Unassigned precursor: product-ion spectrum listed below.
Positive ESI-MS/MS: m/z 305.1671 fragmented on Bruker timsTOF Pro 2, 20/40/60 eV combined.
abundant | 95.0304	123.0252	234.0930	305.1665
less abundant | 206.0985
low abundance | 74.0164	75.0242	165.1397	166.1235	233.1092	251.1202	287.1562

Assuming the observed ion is [M+H]+, M is 305.1671 - 1.0073 = 304.1598 Da.
formula_candidates=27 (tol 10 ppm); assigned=C17H21FN2O2; error=+3.7 ppm; rdbe=8
Interpreting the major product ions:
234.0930 C13H13FNO2+, loss of C4H9N
233.1092 C13H14FN2O+, loss of C4H8O
206.0985 C12H13FNO+, loss of C5H9NO
123.0252 C7H4FO+, loss of C10H18N2O
95.0304 C6H4F+, loss of C11H18N2O2
Final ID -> O=C(NCC1CC1)C1CCCN(C(=O)c2cccc(F)c2)C1 | C17H21FN2O2
